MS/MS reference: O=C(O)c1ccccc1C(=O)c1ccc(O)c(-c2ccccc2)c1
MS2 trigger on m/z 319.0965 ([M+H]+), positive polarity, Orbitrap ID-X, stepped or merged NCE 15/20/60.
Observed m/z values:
high [30-100%]: 149.023 [C8H5O3+], 301.086 [C20H13O3+], 171.080 [C12H11O+], 226.078 [C18H10+]. mid [5-30%]: 255.080 [C19H11O+], 121.028 [C7H5O2+], 283.075 [C20H11O2+], 202.078, 227.085 [C18H11+], 65.039 [C5H5+], 105.033 [C7H5O+].
